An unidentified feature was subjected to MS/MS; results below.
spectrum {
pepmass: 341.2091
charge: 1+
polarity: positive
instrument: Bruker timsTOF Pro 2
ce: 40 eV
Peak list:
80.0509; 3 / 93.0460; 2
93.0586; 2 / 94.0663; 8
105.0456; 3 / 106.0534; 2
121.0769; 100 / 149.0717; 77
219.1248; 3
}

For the [M+H]+ case the neutral comes to 341.2091 - 1.0073 = 340.2018 Da.
Q: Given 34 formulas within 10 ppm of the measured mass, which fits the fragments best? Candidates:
C15H25FN6O2 -1.4 ppm, 100%
C18H24N6O +2.0 ppm, 100%
C16H29N4O2P -2.9 ppm, 100%
C17H28N2O5 +5.9 ppm, 100%
Fragment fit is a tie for C18H24N6O and C17H28N2O5. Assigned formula C18H24N6O (+2.0 ppm, RDBE 10).
MS2 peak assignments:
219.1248 C11H15N4O+, loss of C7H10N2
149.0717 C8H9N2O+, loss of C10H16N4
121.0769 C7H9N2+, loss of C11H16N4O
105.0456 C6H5N2+, loss of C12H20N4O
94.0663 C6H8N+, loss of C12H17N5O
80.0509 C5H6N+, loss of C13H19N5O
These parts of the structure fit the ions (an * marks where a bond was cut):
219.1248 *C(=O)N1CCCN(c2ccc(C)nn2)CC1
149.0717 *C(=O)c1cnn(C)c1C1CC1
121.0769 *c1cnn(C)c1C1CC1
105.0456 *c1cnn(*)c1C1CC1
Our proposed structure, Cc1ccc(N2CCCN(C(=O)c3cnn(C)c3C3CC3)CC2)nn1, matches the formula C18H24N6O.
